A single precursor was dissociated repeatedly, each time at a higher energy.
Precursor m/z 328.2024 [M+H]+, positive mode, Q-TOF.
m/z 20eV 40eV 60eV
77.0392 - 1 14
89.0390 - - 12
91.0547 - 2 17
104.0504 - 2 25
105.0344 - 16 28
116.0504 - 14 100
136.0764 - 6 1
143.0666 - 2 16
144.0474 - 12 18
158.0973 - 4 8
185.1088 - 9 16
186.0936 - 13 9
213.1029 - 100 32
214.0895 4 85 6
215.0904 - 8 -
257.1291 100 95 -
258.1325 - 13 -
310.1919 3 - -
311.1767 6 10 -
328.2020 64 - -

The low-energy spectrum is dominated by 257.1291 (C15H17N2O2+), the high-energy spectrum by 116.0504 (C8H6N+).
Fragments	257.1291 C15H17N2O2+, 213.1029 C13H13N2O+, 186.0936 C12H12NO+, 185.1088 C12H13N2+, 144.0474 C9H6NO+, 116.0504 C8H6N+, 104.0504 C7H6N+, 77.0392 C6H5+
Formula	C19H25N3O2
Smiles	CC(C)c1oc(-c2ccccc2)nc1C(=O)N1CCNC(C)(C)C1
